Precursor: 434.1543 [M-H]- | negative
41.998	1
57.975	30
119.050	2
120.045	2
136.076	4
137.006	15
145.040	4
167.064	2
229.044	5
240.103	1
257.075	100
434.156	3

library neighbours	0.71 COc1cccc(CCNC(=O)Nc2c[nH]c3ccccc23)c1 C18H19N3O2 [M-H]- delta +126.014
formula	C24H25N3O3S
groups	amide; methoxy; benzene ring; thiazole
smiles	c1(CCNC(=O)C2CCCc3sc(NC(=O)c4ccccc4)nc32)ccccc1OC
instrument	Orbitrap ID-X
collision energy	45% (normalized)
